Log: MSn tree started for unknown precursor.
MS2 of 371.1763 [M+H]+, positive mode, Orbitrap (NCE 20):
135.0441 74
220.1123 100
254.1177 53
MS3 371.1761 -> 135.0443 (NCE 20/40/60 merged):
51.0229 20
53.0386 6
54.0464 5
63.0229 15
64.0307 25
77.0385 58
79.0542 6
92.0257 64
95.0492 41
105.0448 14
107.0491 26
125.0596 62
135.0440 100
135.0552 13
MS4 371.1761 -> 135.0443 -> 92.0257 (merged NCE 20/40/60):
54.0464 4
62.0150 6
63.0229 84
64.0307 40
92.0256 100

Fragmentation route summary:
C24H23N2O2+ -(C16H16N2)-> C8H7O2+ -(C2H3O)-> C6H4O+
What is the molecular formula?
C24H22N2O2
Annotated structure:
COc1cccc(C(=O)NCC(c2ccccc2)c2c[nH]c3ccccc23)c1
